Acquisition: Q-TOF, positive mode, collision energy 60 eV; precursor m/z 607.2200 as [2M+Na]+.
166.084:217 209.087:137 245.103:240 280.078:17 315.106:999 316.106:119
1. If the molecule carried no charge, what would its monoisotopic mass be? 292.1147
2. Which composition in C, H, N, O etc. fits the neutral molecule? C11H15F3N4O2
3. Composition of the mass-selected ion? C22H30F6N8NaO4+
4. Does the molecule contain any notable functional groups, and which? amide, tertiary amine, piperidine, trifluoromethyl
5. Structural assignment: Cc1nc(C(=O)NC2CCC(C(F)(F)F)N(C)C2)no1
